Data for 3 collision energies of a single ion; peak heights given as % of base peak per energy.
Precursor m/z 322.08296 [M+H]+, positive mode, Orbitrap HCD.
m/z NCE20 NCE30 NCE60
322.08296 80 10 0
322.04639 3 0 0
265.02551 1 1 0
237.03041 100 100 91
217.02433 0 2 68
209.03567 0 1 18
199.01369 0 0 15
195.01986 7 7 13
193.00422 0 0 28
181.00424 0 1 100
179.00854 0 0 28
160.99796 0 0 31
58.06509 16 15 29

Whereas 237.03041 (C8H8F3N2OS+) is the most intense fragment under gentle conditions, 181.00424 (C5H4F3N2S+) prevails under harsh ones.
Fragments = 237.03041 C8H8F3N2OS+; 217.02433 C8H7F2N2OS+; 209.03567 C7H8F3N2S+; 199.01369 C8H5F2N2S+; 195.01986 C6H6F3N2S+; 193.00422 C6H4F3N2S+; 181.00424 C5H4F3N2S+; 160.99796 C5H3F2N2S+
Formula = C12H14F3N3O2S
Smiles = O=C(NC1CC1)C1CN(c2nc(C(F)(F)F)cs2)CCO1
